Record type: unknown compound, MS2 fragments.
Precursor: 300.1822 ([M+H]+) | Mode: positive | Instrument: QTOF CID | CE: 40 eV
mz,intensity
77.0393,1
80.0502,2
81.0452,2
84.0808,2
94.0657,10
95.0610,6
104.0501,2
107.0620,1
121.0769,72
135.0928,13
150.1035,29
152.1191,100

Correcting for [M+H]+, the parent compound comes out at 300.1822 - 1.0073 = 299.1749 Da.
How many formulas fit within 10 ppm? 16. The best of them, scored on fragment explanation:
C16H21N5O +1.0 ppm, 100%
C13H22FN5O2 -2.8 ppm, 100%
C14H26N3O2P -4.5 ppm, 100%
Rather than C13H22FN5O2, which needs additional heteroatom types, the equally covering C16H21N5O is selected (+1.0 ppm, RDBE 9).
Fragment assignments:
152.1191 C8H14N3+, loss of C8H8N2O
150.1035 C8H12N3+, loss of C8H10N2O
135.0928 C8H11N2+, loss of C8H11N3O
121.0769 C7H9N2+, loss of C9H13N3O
94.0657 C6H8N+, loss of C10H14N4O
Bond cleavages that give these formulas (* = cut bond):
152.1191 *N1CCC(c2c[nH]cn2)CC1
150.1035 *N1CCC(c2c[nH]cn2)CC1
135.0928 *CCC(CC*)c1c[nH]cn1
121.0769 *C1CCc2cn[nH]c2C1
The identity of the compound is O=C(C1CCc2cn[nH]c2C1)N1CCC(c2c[nH]cn2)CC1, formula C16H21N5O.
